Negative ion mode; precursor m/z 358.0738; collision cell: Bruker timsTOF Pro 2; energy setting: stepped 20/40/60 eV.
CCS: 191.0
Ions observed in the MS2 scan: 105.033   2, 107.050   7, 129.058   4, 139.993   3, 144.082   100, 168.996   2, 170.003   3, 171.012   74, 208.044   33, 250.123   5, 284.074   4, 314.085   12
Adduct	[M-H]-
Neutral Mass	359.0827
Candidate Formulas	C12H22ClNO7S (+1.5 ppm), C18H17NO5S (-4.6 ppm), C12H19ClFNO8 (+7.7 ppm); 111 CHNOPSFCl formulas within 10 ppm
Formula	C18H17NO5S
Rdbe	11
Smiles	COc1cc(S(=O)(=O)N2CC3(CC3)c3ccccc32)ccc1C(=O)O
